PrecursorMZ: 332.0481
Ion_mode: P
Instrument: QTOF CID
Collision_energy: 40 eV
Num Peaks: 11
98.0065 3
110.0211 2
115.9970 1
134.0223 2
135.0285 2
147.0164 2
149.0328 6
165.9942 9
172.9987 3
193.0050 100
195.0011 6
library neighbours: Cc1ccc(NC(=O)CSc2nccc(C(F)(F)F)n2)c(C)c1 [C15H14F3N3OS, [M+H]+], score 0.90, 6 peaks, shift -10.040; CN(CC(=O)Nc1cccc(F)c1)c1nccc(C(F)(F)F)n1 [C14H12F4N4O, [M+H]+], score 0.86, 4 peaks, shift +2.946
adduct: [M+H]+
formula: C13H9F4N3OS
groups: amide; thioether; benzene ring; pyrimidine; trifluoromethyl; aryl fluoride
smiles: O=C(CSc1nccc(C(F)(F)F)n1)Nc1cccc(F)c1
